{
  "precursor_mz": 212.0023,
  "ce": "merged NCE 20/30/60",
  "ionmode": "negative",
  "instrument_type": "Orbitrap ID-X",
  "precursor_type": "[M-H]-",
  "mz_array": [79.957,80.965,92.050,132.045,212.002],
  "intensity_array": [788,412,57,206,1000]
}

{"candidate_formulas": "C8H7NO4S (0.0 ppm), C11H4ClN3 (+0.9 ppm), C6HF2N5O2 (-1.2 ppm), C7H5FN3O2P (-3.6 ppm), C8H5ClFN3O (-4.4 ppm); 6 CHNOPSFCl formulas within 5 ppm", "formula": "C8H7NO4S", "fragments": "132.045 C8H6NO-, 80.965 HO3S-, 79.957 O3S-", "neutral_losses": "O3S (sulfur trioxide) to 132.045", "diagnostic_ions": "79.957 = SO3 radical anion", "np_class": "Alkaloids > Tryptophan alkaloids", "smiles": "O=S(=O)(O)Oc1c[nH]c2ccccc12", "name": "Indoxyl sulfate"}
